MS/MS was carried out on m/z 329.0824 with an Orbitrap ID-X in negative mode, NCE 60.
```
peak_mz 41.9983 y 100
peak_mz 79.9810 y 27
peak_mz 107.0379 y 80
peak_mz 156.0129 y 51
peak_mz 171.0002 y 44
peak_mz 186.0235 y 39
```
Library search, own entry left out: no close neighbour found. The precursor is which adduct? [M-H]-. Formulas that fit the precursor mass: C12H16FN4O4P (+1.1 ppm), C9H17F2N4O5P (-2.4 ppm), C13H18N2O6S (+3.4 ppm), C11H21ClFN2O4P (-4.5 ppm), C9H9F3N10O (-4.9 ppm); 40 CHNOPSFCl formulas within 5 ppm. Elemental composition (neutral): C13H18N2O6S. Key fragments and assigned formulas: 186.0235 C7H8NO3S-; 171.0002 C6H5NO3S-; 156.0129 C6H6NO2S-; 107.0379 C6H5NO-; 79.9810 H2NO2S-; 41.9983 CNO-. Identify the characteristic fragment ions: 41.9983 = cyanate. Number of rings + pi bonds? 6. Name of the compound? 3-(3-carbamoyl-4-methoxybenzenesulfonamido)-3-methylbutanoic acid. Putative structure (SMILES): COc1ccc(S(=O)(=O)NC(C)(C)CC(=O)O)cc1C(N)=O.
